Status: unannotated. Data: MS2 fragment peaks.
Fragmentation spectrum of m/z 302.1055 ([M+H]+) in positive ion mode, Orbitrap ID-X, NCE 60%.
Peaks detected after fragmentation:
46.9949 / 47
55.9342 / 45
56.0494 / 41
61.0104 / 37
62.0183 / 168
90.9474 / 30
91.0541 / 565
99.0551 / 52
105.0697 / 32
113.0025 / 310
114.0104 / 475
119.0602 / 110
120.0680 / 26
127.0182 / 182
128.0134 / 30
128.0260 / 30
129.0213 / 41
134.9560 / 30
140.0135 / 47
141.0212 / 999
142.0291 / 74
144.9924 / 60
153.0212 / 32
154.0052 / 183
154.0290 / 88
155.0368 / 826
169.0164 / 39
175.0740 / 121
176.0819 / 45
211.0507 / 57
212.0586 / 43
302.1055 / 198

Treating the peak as [M+H]+ leaves a neutral of 302.1055 - 1.0073 = 301.0982 Da.
Accurate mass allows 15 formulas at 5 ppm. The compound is C16H16ClN3O (+0.1 ppm, 10 rings plus double bonds).
Peak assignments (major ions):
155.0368 C7H8ClN2+, loss of C9H9NO
154.0052 C7H5ClNO+, loss of C9H12N2
141.0212 C6H6ClN2+, loss of C10H11NO
127.0182 C9H3O+, loss of C7H14ClN3
114.0104 C5H5ClN+, loss of C11H12N2O
113.0025 C8HO+, loss of C8H16ClN3
91.0541 C7H7+, loss of C9H10ClN3O; benzyl/tropylium
Answer: C16H16ClN3O, O=C1CN(c2ccncc2Cl)CCN1Cc1ccccc1
